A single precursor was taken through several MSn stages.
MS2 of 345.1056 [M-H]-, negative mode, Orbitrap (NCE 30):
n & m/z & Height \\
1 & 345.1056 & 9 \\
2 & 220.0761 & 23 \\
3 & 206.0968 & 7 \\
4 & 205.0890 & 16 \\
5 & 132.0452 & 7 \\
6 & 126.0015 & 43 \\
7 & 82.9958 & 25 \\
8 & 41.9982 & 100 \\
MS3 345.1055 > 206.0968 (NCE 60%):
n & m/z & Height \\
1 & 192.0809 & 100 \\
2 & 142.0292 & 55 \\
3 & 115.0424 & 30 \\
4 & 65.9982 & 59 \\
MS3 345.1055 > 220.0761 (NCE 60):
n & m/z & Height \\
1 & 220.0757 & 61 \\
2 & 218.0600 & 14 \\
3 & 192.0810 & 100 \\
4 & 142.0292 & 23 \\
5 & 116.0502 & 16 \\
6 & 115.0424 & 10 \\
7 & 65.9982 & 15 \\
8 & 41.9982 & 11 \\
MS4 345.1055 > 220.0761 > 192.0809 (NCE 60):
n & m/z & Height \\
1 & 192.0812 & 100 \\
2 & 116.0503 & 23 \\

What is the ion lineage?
C21H17N2OS- -(C6H5NOS)-> C15H12N-
FORMULA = C21H18N2OS
SMILES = O=C(NCC(c1ccccc1)c1c[nH]c2ccccc12)c1cccs1
